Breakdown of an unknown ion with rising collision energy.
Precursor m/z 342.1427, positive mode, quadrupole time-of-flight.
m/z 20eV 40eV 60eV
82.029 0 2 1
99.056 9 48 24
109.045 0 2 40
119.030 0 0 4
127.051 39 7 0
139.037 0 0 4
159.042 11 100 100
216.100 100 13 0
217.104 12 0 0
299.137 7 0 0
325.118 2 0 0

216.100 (C11H13F3N+) rules the low-energy spectrum, and 159.042 (C8H6F3+) rules the high-energy one.
Question: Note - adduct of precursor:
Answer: [M+H]+
Question: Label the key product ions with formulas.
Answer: 216.100 C11H13F3N+, 159.042 C8H6F3+, 127.051 C5H7N2O2+, 109.045 C7H6F+, 99.056 C4H7N2O+
Question: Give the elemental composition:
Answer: C16H18F3N3O2
Question: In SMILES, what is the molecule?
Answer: NC(=O)NC1(C(=O)N(Cc2ccc(C(F)(F)F)cc2)C2CC2)CC1
Question: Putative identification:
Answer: 1-(carbamoylamino)-N-cyclopropyl-N-{[4-(trifluoromethyl)phenyl]methyl}cyclopropane-1-carboxamide
